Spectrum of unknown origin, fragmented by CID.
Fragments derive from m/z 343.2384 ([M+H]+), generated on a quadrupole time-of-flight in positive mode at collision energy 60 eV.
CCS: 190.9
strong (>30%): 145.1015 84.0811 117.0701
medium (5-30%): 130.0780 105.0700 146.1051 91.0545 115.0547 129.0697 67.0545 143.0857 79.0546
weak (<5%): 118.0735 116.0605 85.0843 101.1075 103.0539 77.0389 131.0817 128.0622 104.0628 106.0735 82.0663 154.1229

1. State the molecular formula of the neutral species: C21H30N2O2
2. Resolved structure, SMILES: CC(C)C(=O)N1CCC(NC(=O)Cc2ccc3c(c2)CCCC3)CC1
